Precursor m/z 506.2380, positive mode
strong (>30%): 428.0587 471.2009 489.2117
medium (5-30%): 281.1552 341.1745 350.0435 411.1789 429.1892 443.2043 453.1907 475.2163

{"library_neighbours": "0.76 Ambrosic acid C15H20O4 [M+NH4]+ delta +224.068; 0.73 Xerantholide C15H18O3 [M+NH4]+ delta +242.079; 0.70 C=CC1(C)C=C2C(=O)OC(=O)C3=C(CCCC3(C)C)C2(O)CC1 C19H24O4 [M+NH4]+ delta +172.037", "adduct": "[M+NH4]+", "candidate_formulas": "C26H31F2N2O3P (+0.3 ppm), C26H32O9 (-0.9 ppm), C21H36Cl2F6O (-1.2 ppm), C21H34FN4O4PS (+4.0 ppm); 139 CHNOPSFCl formulas within 5 ppm", "formula": "C26H32O9", "precursor_ion": "C26H36NO9+", "fragments": "489.2117 C26H33O9+; 471.2009 C26H31O8+; 341.1745 C21H25O4+", "class": "Steroids and steroid derivatives / Steroid lactones", "groups": "ester; lactone; ketone; alcohol; methoxy", "smiles": "C=C1CC2(O)C3(C)CCC(=O)C(C)(C)C3=C(O)C(=O)C2(C)C2C(=O)OC(C)(C(=O)OC)C(=O)C12C", "name": "Terretonin", "instrument": "Orbitrap ID-X", "collision_energy": "NCE 20"}
